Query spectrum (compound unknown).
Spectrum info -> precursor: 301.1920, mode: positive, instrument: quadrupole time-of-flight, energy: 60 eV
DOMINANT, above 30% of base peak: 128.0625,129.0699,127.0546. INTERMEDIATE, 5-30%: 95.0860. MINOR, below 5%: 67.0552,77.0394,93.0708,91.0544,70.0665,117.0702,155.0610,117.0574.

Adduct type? [M+H]+. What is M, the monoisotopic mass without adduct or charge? 300.1838. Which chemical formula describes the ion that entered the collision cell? C18H25N2O2+. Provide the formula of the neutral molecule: C18H24N2O2. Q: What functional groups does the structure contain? urea, benzene ring. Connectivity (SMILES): N(CCC1CCCCO1)C(=O)NC1C2Cc3ccccc3C21.
